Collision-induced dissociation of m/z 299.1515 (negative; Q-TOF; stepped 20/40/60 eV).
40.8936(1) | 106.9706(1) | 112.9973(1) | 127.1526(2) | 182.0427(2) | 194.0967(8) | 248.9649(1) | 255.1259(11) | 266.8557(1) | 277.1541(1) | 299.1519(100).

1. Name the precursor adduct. [M-H]-
2. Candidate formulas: C16H20N4O2 (+0.5 ppm), C8H24N6O4S (+2.7 ppm), C11H20F4N4O (+4.8 ppm); 27 CHNOPSFCl formulas within 10 ppm
3. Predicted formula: C16H20N4O2
4. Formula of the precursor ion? C16H19N4O2-
5. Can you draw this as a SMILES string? Cc1ccncc1CNC(=O)c1n[nH]c2c1CC(C)OC2C
